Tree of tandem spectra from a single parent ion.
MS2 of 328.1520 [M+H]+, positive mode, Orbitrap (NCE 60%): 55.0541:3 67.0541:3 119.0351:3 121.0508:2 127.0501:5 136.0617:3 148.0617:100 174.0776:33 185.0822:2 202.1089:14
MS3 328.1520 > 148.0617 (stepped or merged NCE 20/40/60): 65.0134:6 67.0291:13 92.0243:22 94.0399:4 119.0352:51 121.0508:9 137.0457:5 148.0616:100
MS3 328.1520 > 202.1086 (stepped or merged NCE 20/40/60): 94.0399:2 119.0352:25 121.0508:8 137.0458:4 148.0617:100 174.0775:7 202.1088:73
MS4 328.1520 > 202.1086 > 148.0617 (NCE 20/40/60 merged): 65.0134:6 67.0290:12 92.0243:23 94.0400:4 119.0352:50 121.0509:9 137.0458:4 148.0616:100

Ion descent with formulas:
C15H18N7O2+ -(C9H12N2O2)-> C6H6N5+
C15H18N7O2+ -(C5H6N2O2)-> C10H12N5+ -(C4H6)-> C6H6N5+
Formula	C15H17N7O2
Smiles	COc1cnc(OC2CCN(c3ncnc4nc[nH]c34)CC2)nc1
Name	6-{4-[(5-methoxypyrimidin-2-yl)oxy]piperidin-1-yl}-9H-purine
